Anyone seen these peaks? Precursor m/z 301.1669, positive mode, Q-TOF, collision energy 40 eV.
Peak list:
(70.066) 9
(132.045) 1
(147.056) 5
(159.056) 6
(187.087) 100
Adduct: [M+H]+
Formula: C16H20N4O2
Smiles: CC(Cn1ncc2ccccc2c1=O)NC(=O)C1CCCN1
